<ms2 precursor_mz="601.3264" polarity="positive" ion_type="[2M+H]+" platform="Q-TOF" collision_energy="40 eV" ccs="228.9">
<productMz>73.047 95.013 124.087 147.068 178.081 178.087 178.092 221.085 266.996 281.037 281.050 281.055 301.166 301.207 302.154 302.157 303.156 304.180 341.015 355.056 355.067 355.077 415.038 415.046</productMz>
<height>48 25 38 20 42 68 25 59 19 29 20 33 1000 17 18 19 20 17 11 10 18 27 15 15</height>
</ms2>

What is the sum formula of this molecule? C16H20N4O2
Which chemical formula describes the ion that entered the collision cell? C32H41N8O4+
SMILES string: Cc1ccc(N(C)C2CCN(C(=O)c3ccoc3)CC2)nn1
What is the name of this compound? N-[1-(furan-3-carbonyl)piperidin-4-yl]-N,6-dimethylpyridazin-3-amine
